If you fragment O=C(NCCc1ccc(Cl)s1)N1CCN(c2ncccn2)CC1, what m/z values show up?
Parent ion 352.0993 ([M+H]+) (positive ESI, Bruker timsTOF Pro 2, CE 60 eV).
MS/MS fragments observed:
major [> 30 %] | 122.072 [C6H8N3+]
moderate [5–30 %] | 79.030 [C4H3N2+] 80.050 [C5H6N+] 95.061 [C5H7N2+] 96.057 [C4H6N3+] 133.064 148.087 [C8H10N3+] 149.083
CCS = 170.6
